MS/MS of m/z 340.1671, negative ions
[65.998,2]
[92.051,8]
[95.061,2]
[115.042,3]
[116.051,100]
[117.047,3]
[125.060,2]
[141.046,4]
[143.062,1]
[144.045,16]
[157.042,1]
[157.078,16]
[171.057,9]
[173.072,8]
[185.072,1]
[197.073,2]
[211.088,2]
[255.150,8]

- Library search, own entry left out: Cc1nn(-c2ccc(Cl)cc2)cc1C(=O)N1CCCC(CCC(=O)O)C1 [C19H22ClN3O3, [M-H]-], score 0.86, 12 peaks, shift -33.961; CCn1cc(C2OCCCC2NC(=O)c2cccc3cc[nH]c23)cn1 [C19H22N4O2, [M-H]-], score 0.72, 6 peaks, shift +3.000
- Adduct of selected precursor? [M-H]-
- Which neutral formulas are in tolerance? C19H23N3O3 (+1.3 ppm), C16H24FN3O4 (-2.1 ppm), C14H29FNO5P (-6.9 ppm), C15H29ClFNO4 (-7.4 ppm), C13H28ClN3O5 (+7.7 ppm); 42 CHNOPSFCl formulas within 10 ppm
- Write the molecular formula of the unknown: C19H23N3O3
- Which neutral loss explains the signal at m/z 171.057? C9H15NO2
- Any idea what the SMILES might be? Cc1nn(-c2ccccc2)cc1C(=O)N(C)C1(C(=O)O)CCCCC1
- Instrument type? Bruker timsTOF Pro 2
- CE: 60 eV
- Collision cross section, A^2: 183.7
